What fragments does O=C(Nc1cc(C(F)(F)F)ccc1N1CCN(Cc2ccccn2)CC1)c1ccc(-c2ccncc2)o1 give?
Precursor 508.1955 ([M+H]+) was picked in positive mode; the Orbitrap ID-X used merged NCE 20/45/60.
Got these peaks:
{[92.049, 3] <C6H6N+>|[93.057, 8]|[106.065, 4] <C7H8N+>|[110.060, 19]|[116.049, 16] <C8H6N+>|[118.065, 5] <C8H8N+>|[133.076, 3] <C8H9N2+>|[134.084, 8]|[135.092, 52] <C8H11N2+>|[161.107, 4] <C10H13N2+>|[172.039, 100] <C10H6NO2+>|[508.195, 16] <C27H25F3N5O2+>}
